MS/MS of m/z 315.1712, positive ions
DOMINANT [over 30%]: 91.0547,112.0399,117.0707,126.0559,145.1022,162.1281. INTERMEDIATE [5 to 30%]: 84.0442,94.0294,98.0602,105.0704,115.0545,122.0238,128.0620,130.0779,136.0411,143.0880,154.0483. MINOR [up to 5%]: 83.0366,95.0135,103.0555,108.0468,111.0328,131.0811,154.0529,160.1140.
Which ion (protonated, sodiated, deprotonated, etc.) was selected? [M+H]+. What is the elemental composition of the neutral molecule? C18H22N2O3. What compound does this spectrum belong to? 1-(3-benzylpyrrolidin-1-yl)-3-(3-methoxy-1,2-oxazol-5-yl)propan-1-one. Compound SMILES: COc1cc(CCC(=O)N2CCC(Cc3ccccc3)C2)on1. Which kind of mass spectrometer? Bruker timsTOF Pro 2. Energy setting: 40 eV. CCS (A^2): 175.5.
